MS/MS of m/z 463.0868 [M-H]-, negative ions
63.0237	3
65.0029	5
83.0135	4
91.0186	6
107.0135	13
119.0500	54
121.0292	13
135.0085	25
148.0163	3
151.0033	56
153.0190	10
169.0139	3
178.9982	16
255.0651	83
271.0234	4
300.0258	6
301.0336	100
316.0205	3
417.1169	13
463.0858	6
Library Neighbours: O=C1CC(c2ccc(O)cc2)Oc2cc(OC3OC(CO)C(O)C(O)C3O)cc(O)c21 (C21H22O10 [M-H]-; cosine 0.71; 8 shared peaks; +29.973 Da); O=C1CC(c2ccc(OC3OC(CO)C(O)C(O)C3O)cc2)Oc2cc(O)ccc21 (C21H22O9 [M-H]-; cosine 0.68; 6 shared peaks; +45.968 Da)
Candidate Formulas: C16H21ClN4O10 (-1.2 ppm), C21H20O12 (-3.0 ppm), C17H16F4N4O7 (-3.1 ppm); 201 CHNOPSFCl formulas within 5 ppm
Formula: C21H20O12
Precursor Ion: C21H19O12-
Neutral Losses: C6H10O5 (an anhydrohexose) to 301.0336
Diagnostic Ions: 151.0033 = flavonoid A-ring RDA ion (1,3A-)
Np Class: Shikimates and Phenylpropanoids; Flavonoids
Smiles: O=c1c(O)c(-c2ccc(OC3OC(CO)C(O)C(O)C3O)c(O)c2)oc2cc(O)cc(O)c12
Name: Spiraeoside
Instrument: Orbitrap ID-X
Collision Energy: merged NCE 20/30/60
